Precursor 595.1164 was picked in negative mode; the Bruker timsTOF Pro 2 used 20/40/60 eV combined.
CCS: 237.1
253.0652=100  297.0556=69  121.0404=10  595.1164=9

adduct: [2M-H]-
formula: C12H14N2O5S
precursor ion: C24H27N4O10S2-
fragments: 253.0652 C11H13N2O3S-, 121.0404 C6H5N2O-
rdbe: 7
smiles: O=C(O)c1cccc(C(=O)NC2CCCS(=O)(=O)C2)n1
name: 6-[(1,1-dioxo-1lambda6-thian-3-yl)carbamoyl]pyridine-2-carboxylic acid
